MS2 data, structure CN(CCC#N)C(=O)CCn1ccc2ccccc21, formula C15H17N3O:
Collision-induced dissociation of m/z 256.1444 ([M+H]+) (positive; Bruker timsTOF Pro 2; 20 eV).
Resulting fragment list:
85.076   0.04 | 111.056   0.02 | 130.066   1.00 | 139.087   0.14 | 172.076   0.33 | 256.145   0.31
Ion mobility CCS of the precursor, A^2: 152.6
